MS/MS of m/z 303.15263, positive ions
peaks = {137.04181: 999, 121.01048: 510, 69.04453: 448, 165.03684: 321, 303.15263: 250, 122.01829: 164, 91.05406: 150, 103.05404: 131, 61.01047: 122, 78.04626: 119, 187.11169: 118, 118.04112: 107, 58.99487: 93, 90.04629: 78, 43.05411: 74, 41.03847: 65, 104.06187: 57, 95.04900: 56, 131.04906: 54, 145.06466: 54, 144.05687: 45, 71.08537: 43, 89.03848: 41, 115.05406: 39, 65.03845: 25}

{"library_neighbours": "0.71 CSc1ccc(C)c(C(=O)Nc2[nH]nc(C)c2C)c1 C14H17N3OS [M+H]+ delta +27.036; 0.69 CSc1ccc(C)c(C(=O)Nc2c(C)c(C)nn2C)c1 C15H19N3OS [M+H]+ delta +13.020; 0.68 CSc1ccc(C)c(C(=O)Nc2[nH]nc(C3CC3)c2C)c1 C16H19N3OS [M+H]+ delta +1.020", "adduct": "[M+H]+", "candidate_formulas": "C17H22N2OS (+0.2 ppm), C9H18N8O4 (+0.8 ppm), C16H24ClFO2 (+1.5 ppm), C14H23FN2O2S (-3.6 ppm); 14 CHNOPSFCl formulas within 5 ppm", "formula": "C17H22N2OS", "smiles": "c1ccc(C(=CSC)n2ccnc2)c(OCCCCC)c1", "name": "Neticonazole", "instrument": "Orbitrap ID-X, MSn scans merged into one pseudo-MS2", "collision_energy": "NCE 20/30/40/60 merged"}
